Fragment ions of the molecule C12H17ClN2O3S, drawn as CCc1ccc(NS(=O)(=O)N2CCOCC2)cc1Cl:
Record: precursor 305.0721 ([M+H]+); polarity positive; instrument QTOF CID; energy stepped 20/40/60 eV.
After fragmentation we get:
medium (5-30%): 86.060	117.058	119.075	170.038	205.130	241.111 | strong (>30%): 91.055	118.065	127.032	140.026	154.041	154.045	155.048
